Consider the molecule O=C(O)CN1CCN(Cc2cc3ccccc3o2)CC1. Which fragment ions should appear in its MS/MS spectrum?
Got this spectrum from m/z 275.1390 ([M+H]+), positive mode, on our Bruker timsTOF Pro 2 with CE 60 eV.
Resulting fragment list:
# intense, > 30 %
77.039 [C6H5+] 103.054 [C8H7+] 131.049 [C9H7O+]
# moderate, 5–30 %
102.046 [C8H6+] 105.034
CCS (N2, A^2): 165.5
